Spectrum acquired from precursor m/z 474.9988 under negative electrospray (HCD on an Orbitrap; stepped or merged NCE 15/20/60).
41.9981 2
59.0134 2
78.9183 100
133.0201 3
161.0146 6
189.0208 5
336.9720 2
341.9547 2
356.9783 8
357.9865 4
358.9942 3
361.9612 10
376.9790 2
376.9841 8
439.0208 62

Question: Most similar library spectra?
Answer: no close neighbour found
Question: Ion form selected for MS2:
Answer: [M+Cl]-
Question: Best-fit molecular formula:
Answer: C17H15BrF2N4O3
Question: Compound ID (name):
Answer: Binimetinib
Question: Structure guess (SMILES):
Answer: Cn1cnc2c(F)c(Nc3ccc(Br)cc3F)c(C(=O)NOCCO)cc21
